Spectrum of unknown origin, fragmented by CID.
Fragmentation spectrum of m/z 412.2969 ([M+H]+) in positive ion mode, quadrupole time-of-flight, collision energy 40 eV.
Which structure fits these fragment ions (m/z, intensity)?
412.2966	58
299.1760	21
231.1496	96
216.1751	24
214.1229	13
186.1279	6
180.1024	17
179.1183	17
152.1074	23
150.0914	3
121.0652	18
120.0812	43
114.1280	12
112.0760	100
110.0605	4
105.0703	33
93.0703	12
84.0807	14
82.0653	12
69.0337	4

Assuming [M+H]+, subtracting the adduct gives 412.2969 - 1.0073 = 411.2896 Da for the neutral.
Only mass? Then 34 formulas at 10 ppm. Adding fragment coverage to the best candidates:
C22H38FN3O3 -0.2 ppm, 71%
C25H37N3O2 +2.5 ppm, 100%
C18H34FN9O +6.3 ppm, 89%
C25H37N3O2 was retained as the molecular formula: +2.5 ppm, RDBE 9, best fragment agreement.
Assign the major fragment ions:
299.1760 C18H23N2O2+, loss of C7H15N
231.1496 C14H19N2O+, loss of C11H19NO
216.1751 C15H22N+, loss of C10H16N2O2
180.1024 C10H14NO2+, loss of C15H24N2
152.1074 C9H14NO+, loss of C16H24N2O
121.0652 C8H9O+, loss of C17H29N3O
120.0812 C8H10N+, loss of C17H28N2O2
112.0760 C6H10NO+, loss of C19H28N2O
105.0703 C8H9+, loss of C17H29N3O2
Taken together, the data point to CC1CC(C)CN(Cc2ccccc2CNC(=O)C2CCN(C(=O)C3CC3)CC2)C1 (C25H37N3O2).
